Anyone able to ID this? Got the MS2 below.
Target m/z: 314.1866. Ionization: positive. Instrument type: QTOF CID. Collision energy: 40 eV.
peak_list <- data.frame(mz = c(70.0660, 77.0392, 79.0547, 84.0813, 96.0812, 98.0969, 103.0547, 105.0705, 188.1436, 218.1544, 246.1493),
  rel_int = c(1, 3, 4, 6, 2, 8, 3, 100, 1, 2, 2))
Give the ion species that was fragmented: [M+H]+. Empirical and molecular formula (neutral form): C18H23N3O2. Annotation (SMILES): C1C(n2ccnc2)CCCN1C(=O)COCCc1ccccc1.
